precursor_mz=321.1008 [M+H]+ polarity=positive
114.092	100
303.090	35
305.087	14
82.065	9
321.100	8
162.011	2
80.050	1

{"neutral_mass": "320.0928", "candidate_formulas": "C13H18ClFN2O4 (-1.2 ppm), C16H17ClN2O3 (+2.4 ppm), C12H23Cl2FO4 (-6.9 ppm), C20H17O2P (-9.7 ppm); 75 CHNOPSFCl formulas within 10 ppm", "formula": "C16H17ClN2O3", "fragments": "303.090 C16H16ClN2O2+, 114.092 C6H12NO+, 82.065 C5H8N+", "neutral_losses": "H2O (water) to 303.090", "smiles": "COC1CC(CO)N(C(=O)c2ccc3ccc(Cl)cc3n2)C1", "instrument": "Bruker timsTOF Pro 2", "collision_energy": "20 eV", "ccs": "172.4"}
